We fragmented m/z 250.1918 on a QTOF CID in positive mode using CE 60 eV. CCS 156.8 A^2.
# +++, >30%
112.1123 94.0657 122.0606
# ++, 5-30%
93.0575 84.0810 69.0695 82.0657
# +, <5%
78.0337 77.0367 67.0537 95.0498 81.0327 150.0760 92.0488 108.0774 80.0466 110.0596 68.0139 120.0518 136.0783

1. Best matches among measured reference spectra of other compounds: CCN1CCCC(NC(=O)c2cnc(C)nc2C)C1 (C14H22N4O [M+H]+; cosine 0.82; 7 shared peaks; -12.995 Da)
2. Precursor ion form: [M+H]+
3. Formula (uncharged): C14H23N3O
4. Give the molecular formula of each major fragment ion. 122.0606 C7H8NO+, 112.1123 C7H14N+, 94.0657 C6H8N+, 93.0575 C6H7N+, 84.0810 C5H10N+
5. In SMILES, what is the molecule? Cc1ccc(O)c(CNCCN2CCCCC2)n1
